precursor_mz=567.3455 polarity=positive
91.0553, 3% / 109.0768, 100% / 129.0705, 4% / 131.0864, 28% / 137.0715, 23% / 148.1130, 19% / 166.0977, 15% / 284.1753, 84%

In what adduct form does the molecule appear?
[2M+H]+
Determine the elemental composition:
C17H21N3O
What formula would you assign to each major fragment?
284.1753 C17H22N3O+, 131.0864 C10H11+, 109.0768 C6H9N2+
Q: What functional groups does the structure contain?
amide; benzene ring; pyrazole
Molecular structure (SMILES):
c1(CC(=O)N2CCC2Cc2ccccc2)c(C)n[nH]c1C
Which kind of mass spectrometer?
Bruker timsTOF Pro 2
Which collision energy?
60 eV
Collision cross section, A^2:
243.8
